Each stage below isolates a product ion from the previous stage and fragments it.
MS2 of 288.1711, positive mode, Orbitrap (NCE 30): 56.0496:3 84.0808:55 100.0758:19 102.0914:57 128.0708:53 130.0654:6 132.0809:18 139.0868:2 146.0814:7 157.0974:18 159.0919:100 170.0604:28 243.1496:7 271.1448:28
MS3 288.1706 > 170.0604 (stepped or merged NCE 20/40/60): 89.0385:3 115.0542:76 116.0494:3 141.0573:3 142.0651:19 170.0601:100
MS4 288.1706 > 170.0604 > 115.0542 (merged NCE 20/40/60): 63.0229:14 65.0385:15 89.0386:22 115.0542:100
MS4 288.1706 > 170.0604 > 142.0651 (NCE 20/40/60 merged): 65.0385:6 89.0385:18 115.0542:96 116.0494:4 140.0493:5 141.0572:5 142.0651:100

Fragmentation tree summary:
C16H22N3O2+ -(C5H14N2O)-> C11H8NO+ -(C2HNO)-> C9H7+
C16H22N3O2+ -(C5H14N2O)-> C11H8NO+ -(CO)-> C10H8N+
adduct	[M+H]+
formula	C16H21N3O2
smiles	NC(Cc1c[nH]c2ccccc12)C(=O)N1CCCC(O)C1
